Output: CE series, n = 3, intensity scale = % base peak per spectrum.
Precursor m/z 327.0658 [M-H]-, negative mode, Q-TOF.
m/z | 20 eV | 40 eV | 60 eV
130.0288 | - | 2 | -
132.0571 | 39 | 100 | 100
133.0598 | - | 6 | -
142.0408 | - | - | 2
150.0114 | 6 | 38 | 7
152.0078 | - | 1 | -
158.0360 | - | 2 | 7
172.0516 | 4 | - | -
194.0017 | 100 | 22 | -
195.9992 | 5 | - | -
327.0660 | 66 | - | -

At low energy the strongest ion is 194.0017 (C9H5ClNO2-), but at high energy 132.0571 (C7H6N3-) outgrows it.
{"formula": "C16H13ClN4O2", "smiles": "O=C(CNC(=O)c1cccc(Cl)c1)Nc1nc2ccccc2[nH]1"}
